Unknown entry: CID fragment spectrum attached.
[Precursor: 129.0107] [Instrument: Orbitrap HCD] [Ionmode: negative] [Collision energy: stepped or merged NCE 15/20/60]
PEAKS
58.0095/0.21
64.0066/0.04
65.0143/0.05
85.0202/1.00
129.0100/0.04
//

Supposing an [M-H]- ion, M works out to 129.0107 + 1.0073 = 130.0180 Da.
3 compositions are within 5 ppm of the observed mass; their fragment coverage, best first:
C4H3FN2O2 +0.9 ppm, 100%
C5H7O2P -3.0 ppm, 0%
C6H7ClO -4.4 ppm, 0%
Fragment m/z 85.0202 (C3H2FN2-) is derivable from C4H3FN2O2 only; C5H7O2P lacks the atoms for it.
Most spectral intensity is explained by C4H3FN2O2; it sits at +0.9 ppm with RDBE 4.
Annotated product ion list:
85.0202 C3H2FN2-, loss of carbon dioxide (CO2)
65.0143 C3HN2-, loss of CHFO2
64.0066 C3N2-, loss of CH2FO2
Record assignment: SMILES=O=C(O)c1[nH]ncc1F; formula=C4H3FN2O2
Alternative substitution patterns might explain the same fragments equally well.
